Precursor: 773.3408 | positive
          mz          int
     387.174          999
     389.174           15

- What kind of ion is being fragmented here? [2M+H]+
- What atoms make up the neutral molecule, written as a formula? C21H26N2O3S
- How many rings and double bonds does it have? 10
- Instrument: Bruker timsTOF Pro 2
- Collision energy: 40 eV
- Collision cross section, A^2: 270.2
